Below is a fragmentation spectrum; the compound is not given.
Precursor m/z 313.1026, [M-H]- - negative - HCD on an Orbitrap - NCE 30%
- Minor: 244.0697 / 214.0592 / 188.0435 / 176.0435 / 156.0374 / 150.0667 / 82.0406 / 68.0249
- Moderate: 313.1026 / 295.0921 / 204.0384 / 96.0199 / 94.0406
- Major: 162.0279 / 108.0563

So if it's [M-H]-, the molecule itself is 313.1026 + 1.0073 = 314.1099 Da.
Against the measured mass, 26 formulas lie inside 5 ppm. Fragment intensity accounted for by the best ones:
C12H13F3N6O -1.3 ppm, 100%
C9H20ClFN6OS +2.2 ppm, 98%
C8H20FN6O2PS +2.8 ppm, 100%
C9H14F4N6O2 -5.0 ppm, 94%
Equal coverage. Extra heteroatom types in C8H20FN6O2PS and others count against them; C12H13F3N6O stands (-1.3 ppm, RDBE 8).
Fragments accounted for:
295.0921 C12H10F3N6-, loss of water (H2O)
244.0697 C10H9F3N3O-, loss of C2H3N3
188.0435 C7H5F3N3-, loss of C5H7N3O
162.0279 C5H3F3N3-, loss of C7H9N3O
108.0563 C5H6N3-, loss of C7H6F3N3O
96.0199 C3H2N3O-, loss of C9H10F3N3
94.0406 C4H4N3-, loss of C8H8F3N3O
Here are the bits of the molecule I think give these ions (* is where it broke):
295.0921 *C(CCC(*)c1ncn[nH]1)CNc1nccc(C(F)(F)F)n1
244.0697 *C1CCC(CNc2nccc(C(F)(F)F)n2)O1
188.0435 *C(*)CNc1nccc(C(F)(F)F)n1
162.0279 *Nc1nccc(C(F)(F)F)n1
The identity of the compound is FC(F)(F)c1ccnc(NCC2CCC(c3ncn[nH]3)O2)n1, formula C12H13F3N6O.
